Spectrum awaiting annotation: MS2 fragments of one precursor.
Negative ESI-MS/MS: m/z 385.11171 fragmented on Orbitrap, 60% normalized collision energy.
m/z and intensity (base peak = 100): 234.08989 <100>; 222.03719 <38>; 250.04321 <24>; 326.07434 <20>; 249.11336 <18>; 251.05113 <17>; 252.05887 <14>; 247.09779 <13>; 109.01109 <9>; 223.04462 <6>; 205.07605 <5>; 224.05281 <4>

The [M-H]- assignment implies a neutral mass of 385.11171 + 1.0073 = 386.1190 Da.
71 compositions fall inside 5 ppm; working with C22H18N4OS (-3.0 ppm; RDBE 16).
Identify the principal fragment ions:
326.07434 C20H12N3S-, loss of C2H5NO
252.05887 C14H10N3S-, loss of C8H7NO
250.04321 C14H8N3S-, loss of C8H9NO
205.07605 C14H9N2-, loss of C8H8N2OS
109.01109 C6H5S-, loss of C16H12N4O
Ontology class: Organosulfur compounds > Thioethers > Aryl thioethers
The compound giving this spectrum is Axitinib, C22H18N4OS, SMILES c1ccnc(C=Cc2n[nH]c3cc(Sc4ccccc4C(=O)NC)ccc23)c1.
